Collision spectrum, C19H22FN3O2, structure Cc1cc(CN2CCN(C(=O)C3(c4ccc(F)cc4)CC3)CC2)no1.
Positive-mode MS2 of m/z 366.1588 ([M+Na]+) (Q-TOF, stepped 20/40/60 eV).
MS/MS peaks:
135.061 100
261.140 95
115.055 25
366.159 24
133.045 11
109.045 10
CCS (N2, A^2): 177.8
